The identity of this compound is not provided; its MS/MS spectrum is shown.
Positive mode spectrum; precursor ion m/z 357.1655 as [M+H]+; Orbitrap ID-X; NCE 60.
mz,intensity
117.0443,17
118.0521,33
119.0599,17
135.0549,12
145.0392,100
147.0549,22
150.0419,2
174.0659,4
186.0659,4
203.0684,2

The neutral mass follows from [M+H]+ as 357.1655 - 1.0073 = 356.1582 Da.
Note: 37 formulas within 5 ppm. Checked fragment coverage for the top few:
C17H23ClF2N4 +0.8 ppm, 98%
C11H21N10O2P -1.2 ppm, 100%
C17H20N6O3 -4.1 ppm, 100%
Coverage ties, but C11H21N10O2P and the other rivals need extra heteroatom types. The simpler C17H20N6O3 is right (-4.1 ppm; RDBE 11).
Assign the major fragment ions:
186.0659 C10H8N3O+, loss of C7H13N3O2
174.0659 C9H8N3O+, loss of C8H13N3O2
147.0549 C8H7N2O+, loss of C9H14N4O2
145.0392 C8H5N2O+, loss of C9H16N4O2
135.0549 C7H7N2O+, loss of C10H14N4O2
119.0599 C7H7N2+, loss of C10H14N4O3
118.0521 C7H6N2+, loss of C10H15N4O3
117.0443 C7H5N2+, loss of C10H16N4O3
Substructures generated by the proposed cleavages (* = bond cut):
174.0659 *CN(*)C(=O)c1ccc2nccn2c1
147.0549 *C(=O)c1ccc2nccn2c1
145.0392 *C(=O)c1ccc2nccn2c1
119.0599 *c1ccc2nccn2c1
Formula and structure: C17H20N6O3; CCn1c(C2CC(OC)CN2C(=O)c2ccc3nccn3c2)n[nH]c1=O
